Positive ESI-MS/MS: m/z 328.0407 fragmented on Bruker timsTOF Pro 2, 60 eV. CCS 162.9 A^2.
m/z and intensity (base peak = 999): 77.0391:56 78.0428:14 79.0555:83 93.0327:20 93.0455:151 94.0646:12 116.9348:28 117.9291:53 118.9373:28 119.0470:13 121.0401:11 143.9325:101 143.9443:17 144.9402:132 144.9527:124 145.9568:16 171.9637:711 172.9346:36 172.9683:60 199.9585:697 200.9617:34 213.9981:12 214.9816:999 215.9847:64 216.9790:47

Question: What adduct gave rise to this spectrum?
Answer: [M+H]+
Question: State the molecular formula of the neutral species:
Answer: C11H14BrN5O2
Question: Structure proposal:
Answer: c1nc(C(C)NC(=O)c2[nH]nc(C(C)C)c2Br)no1
